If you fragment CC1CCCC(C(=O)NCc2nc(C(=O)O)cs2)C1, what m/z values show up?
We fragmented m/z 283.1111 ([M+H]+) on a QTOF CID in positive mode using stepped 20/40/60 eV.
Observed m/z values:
[97.102,100] "C7H13+"
[111.986,8] "C4H2NOS+"
[125.097,6] "C8H13O+"
[141.012,19] "C5H5N2OS+"
[141.996,13] "C5H4NO2S+"
[159.023,44]
[227.086,4] "C10H15N2O2S+"
[242.110,19] "C11H18N2O2S+"
[265.101,8] "C13H17N2O2S+"
[283.113,16] "C13H19N2O3S+"
